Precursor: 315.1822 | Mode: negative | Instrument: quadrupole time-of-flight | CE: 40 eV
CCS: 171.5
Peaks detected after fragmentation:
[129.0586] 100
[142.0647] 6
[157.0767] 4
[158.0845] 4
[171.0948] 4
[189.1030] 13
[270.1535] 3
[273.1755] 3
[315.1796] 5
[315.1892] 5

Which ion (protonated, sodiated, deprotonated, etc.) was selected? [M-H]-
What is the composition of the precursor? C17H23N4O2-
Composition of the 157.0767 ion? C10H9N2-
Precursor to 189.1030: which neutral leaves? C6H10N2O
Neutral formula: C17H24N4O2
Anyone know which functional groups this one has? amide, tertiary amine, benzene ring, indole, morpholine
Structure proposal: CN(CC(N)=O)CC1CN(Cc2cccc3[nH]ccc23)CCO1
